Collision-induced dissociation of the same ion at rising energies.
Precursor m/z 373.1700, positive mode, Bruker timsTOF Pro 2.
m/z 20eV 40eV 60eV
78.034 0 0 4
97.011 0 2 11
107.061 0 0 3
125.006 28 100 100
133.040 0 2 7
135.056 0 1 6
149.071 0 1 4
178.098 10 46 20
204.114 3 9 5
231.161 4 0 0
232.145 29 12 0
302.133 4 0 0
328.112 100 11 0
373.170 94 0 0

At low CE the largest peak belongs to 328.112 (C17H18N3O2S+); by high CE, 125.006 (C6H5OS+) is largest.
Adduct	[M+H]+
Formula	C19H24N4O2S
Smiles	c1cc(C(=O)NC2CCN(c3ccc(C(=O)NCC)cn3)CC2)sc1C
